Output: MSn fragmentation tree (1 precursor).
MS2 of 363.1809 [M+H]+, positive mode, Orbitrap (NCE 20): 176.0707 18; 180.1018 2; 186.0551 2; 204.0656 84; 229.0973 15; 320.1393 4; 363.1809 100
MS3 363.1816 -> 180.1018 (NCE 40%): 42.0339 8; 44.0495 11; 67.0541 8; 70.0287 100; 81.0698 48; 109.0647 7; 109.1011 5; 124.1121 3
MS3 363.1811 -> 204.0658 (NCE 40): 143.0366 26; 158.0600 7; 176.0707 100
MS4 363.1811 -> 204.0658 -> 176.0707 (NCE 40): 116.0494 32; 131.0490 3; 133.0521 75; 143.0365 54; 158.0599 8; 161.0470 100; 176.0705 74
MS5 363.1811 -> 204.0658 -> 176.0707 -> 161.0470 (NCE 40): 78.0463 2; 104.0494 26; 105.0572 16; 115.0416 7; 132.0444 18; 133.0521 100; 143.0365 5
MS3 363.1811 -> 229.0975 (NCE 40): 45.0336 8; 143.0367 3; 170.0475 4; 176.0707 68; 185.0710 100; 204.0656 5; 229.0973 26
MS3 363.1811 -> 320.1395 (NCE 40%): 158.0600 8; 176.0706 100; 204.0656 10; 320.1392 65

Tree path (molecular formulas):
C21H23N4O2+ -(C8H10N2)-> C13H13N2O2+
C21H23N4O2+ -(C2H5N)-> C19H18N3O2+
What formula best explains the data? C21H22N4O2. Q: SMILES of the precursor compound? COc1nc(C(=O)N2CCN(c3cnccc3C)CC2)cc2ccccc12.
